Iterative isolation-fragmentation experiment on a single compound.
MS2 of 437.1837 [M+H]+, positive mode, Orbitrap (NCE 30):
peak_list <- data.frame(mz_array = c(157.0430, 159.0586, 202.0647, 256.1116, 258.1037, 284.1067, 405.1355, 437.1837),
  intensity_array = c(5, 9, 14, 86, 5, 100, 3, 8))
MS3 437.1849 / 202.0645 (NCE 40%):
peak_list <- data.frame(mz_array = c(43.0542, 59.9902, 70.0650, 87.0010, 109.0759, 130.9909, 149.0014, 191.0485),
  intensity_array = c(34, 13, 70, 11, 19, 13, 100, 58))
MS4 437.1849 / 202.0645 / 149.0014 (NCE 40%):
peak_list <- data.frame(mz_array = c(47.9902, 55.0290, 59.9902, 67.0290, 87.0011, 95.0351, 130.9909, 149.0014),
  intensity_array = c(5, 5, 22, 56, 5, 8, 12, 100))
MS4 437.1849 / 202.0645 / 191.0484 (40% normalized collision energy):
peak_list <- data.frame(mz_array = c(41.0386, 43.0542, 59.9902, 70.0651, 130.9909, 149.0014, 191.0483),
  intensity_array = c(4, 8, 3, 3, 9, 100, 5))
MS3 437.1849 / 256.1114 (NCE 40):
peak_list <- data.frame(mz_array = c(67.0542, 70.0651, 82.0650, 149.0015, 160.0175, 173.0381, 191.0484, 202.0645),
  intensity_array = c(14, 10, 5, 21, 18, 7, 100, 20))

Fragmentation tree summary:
C20H29N4O5S+, minus C13H17NO3 gives C7H12N3O2S+
C20H29N4O5S+, minus C9H11NO3 gives C11H18N3O2S+
1. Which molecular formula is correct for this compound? C20H28N4O5S
2. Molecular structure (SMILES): N1(S(=O)(=O)c2cn(C(C)C)cn2)CCC(C(=O)Nc2cc(OC)cc(OC)c2)CC1
3. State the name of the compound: N-(3,5-DIMETHOXYPHENYL)-1-{[1-(PROPAN-2-YL)-1H-IMIDAZOL-4-YL]SULFONYL}PIPERIDINE-4-CARBOXAMIDE
